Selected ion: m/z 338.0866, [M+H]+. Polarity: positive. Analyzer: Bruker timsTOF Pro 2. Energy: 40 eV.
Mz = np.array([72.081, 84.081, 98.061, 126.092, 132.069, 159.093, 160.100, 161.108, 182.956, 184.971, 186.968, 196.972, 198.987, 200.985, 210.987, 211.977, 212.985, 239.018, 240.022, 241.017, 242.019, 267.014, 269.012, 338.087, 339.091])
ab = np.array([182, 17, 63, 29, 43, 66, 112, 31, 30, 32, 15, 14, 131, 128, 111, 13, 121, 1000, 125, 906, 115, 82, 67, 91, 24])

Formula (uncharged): C15H20BrN3O
Peak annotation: 239.018 C10H12BrN2+, 198.987 C7H8BrN2+, 72.081 C4H10N+
What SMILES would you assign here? O=C(C1CCCN(c2cncc(Br)c2)C1)N1CCCC1
So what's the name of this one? 3-bromo-5-[3-(pyrrolidine-1-carbonyl)piperidin-1-yl]pyridine
